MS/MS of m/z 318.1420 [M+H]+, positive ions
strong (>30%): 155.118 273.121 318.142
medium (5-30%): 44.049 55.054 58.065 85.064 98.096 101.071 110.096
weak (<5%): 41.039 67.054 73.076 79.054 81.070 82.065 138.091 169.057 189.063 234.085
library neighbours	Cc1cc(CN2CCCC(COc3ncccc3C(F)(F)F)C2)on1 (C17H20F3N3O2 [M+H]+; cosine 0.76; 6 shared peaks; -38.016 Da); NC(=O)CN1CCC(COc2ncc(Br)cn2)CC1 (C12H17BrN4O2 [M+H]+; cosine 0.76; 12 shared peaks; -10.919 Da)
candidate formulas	C14H18F3N3O2 (-1.2 ppm), C9H24FN5O2S2 (-2.6 ppm), C9H16FN9O3 (-4.1 ppm), C9H21F2N5O3S (+4.4 ppm), C17H20FN3S (-4.6 ppm); 20 CHNOPSFCl formulas within 5 ppm
formula	C14H18F3N3O2
fragments	273.121 C13H16F3N2O+; 155.118 C8H15N2O+; 110.096 C7H12N+; 101.071 C4H9N2O+; 98.096 C6H12N+; 85.064 C5H9O+; 58.065 C3H8N+; 44.049 C2H6N+
neutral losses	CH3NO (formamide (or NH3 + CO)) to 273.121
smiles	NC(=O)CN1CCCC(COc2ncccc2C(F)(F)F)C1
instrument	Orbitrap ID-X, MSn scans merged into one pseudo-MS2
collision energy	NCE 20/30/40/60 merged
